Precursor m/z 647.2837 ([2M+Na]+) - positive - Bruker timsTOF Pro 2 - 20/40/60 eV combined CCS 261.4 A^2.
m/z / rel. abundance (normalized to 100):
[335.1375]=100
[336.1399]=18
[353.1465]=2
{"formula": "C18H20N2O3", "precursor_ion": "C36H40N4NaO6+", "fragments": "335.1375 C18H20N2NaO3+"}
